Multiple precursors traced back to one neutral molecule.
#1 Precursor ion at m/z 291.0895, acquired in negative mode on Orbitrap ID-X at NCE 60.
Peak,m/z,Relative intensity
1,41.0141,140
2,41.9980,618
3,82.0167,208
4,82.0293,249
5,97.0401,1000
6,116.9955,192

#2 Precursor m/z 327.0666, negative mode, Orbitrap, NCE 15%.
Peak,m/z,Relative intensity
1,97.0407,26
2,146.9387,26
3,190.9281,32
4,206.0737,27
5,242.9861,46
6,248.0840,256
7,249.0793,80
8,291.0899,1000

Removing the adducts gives 292.0968 from 291.0895 as [M-H]-, 292.0972 from 327.0666 as [M+Cl]-.
So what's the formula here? C13H13FN4O3
Which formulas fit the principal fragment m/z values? from the [M+Cl]- precursor, 291.0899 C13H12FN4O3-, 249.0793 C11H10FN4O2-, 248.0840 C12H11FN3O2-
Give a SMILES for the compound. NC(=O)c1cc(NCC(=O)Nc2cc(C)on2)ccc1F
Title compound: 2-fluoro-5-({[(5-methyl-1,2-oxazol-3-yl)carbamoyl]methyl}amino)benzamide
